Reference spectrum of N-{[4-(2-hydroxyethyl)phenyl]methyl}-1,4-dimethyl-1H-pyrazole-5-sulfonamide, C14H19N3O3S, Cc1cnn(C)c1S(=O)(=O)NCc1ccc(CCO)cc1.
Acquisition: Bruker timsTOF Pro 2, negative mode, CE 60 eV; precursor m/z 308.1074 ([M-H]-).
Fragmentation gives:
mzs = { 159.023, 116.050, 108.057, 96.033, 95.061, 79.981, 64.971, 63.962 };
intensities = { 525, 332, 352, 355, 999, 378, 618, 752 };
Collision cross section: 167.3
